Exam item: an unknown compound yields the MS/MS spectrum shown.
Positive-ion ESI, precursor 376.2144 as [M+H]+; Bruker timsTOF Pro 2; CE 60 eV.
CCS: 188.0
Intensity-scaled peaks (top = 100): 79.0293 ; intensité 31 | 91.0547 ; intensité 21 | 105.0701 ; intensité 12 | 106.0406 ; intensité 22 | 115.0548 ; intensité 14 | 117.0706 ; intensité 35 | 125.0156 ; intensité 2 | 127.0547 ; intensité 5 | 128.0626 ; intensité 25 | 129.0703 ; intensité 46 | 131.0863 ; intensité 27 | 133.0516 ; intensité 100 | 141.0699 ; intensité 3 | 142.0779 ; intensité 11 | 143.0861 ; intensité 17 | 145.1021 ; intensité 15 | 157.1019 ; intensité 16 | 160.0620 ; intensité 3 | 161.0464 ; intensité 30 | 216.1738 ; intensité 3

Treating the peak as [M+H]+ leaves a neutral of 376.2144 - 1.0073 = 375.2071 Da.
41 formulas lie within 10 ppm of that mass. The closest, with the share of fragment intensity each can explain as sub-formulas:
C19H26FN5O2 +0.2 ppm, 99%
C22H25N5O +3.2 ppm, 99%
C19H29N5OS -5.8 ppm, 99%
C17H25F4N5 +6.7 ppm, 89%
C14H24F3N9 -9.5 ppm, 90%
Candidate C22H25N5O preferred (+3.2 ppm, RDBE 13); candidates such as C19H26FN5O2 achieve the same coverage only with more heteroatom kinds.
Subformula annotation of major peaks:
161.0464 C7H5N4O+, loss of C15H21N
133.0516 C6H5N4+, loss of C16H21NO
131.0863 C10H11+, loss of C12H15N5O
129.0703 C10H9+, loss of C12H17N5O
117.0706 C9H9+, loss of C13H17N5O
Which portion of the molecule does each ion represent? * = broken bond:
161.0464 *C(=O)Cc1nc2ncccn2n1
133.0516 *Cc1nc2ncccn2n1
131.0863 *CCCCc1ccccc1*
129.0703 *CCCCc1ccccc1*
Structure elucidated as O=C(Cc1nc2ncccn2n1)N1CCCC2(CCCCc3ccccc32)C1; its formula is C22H25N5O.
